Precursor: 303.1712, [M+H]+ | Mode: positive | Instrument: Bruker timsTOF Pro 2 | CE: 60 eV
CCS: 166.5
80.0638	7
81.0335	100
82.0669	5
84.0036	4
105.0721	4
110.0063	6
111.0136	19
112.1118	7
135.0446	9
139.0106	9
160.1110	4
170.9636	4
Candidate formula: C17H22N2O3. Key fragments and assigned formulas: 160.1110 C11H14N+, 135.0446 C8H7O2+, 112.1118 C7H14N+, 82.0669 C5H8N+, 81.0335 C5H5O+, 80.0638 C6H8+. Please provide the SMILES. C1(=O)CC(C(=O)NC(C2CC2)C2CC2)CN1Cc1ccco1.
